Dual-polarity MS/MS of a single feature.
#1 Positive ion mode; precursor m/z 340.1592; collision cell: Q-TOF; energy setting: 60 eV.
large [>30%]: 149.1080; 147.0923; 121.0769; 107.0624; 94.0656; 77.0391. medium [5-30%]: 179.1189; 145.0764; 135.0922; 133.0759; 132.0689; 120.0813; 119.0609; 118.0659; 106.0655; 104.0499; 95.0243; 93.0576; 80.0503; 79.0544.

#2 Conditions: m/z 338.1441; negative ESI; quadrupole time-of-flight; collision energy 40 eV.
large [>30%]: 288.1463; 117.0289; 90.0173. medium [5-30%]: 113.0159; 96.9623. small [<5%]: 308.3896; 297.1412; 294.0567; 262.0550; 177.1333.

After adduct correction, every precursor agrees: 339.1519 from 340.1592 as [M+H]+, 339.1514 from 338.1441 as [M-H]-.
{"formula": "C15H19F2N5O2", "fragments": "from the [M+H]+ precursor, 135.0922 C8H11N2+; 133.0759 C8H9N2+; 120.0813 C8H10N+; 119.0609 C7H7N2+; 106.0655 C7H8N+", "smiles": "COCCn1ncc2c1C(NC(=O)c1ccnn1C(F)F)CCC2"}
